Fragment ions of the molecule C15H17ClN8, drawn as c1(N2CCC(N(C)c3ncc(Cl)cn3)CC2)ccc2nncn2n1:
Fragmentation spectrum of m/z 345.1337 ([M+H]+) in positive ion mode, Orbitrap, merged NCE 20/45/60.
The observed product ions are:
55.0542[6] [C4H7+]; 82.0650[11] [C5H8N+]; 121.0508[14] [C5H5N4+];
144.0323[3] [C5H7ClN3+]; 148.0618[45] [C6H6N5+]; 174.0777[5] [C8H8N5+];
182.0482[5] [C8H9ClN3+]; 202.1089[25] [C10H12N5+]; 345.1338[100] [C15H18ClN8+]
